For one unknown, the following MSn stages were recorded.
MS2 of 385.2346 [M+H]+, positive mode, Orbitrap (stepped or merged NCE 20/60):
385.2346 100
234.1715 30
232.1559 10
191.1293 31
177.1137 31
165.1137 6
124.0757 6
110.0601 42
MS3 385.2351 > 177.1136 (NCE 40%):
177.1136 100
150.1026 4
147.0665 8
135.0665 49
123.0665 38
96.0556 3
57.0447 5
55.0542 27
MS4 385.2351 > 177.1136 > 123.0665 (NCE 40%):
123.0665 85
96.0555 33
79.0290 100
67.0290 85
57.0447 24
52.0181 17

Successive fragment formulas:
C20H29N6O2+ -(C11H16N2O2)-> C9H13N4+ -(C4H6)-> C5H7N4+
1. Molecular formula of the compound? C20H28N6O2
2. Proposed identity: 3-(3,5-DIMETHYL-1,2-OXAZOL-4-YL)-1-(4-{2-ETHYL-2H,3H-IMIDAZO[1,2-C]PYRIMIDIN-7-YL}PIPERAZIN-1-YL)PROPAN-1-ONE
3. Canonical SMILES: CCC1CN2C=NC(N3CCN(C(=O)CCc4c(C)noc4C)CC3)=CC2=N1
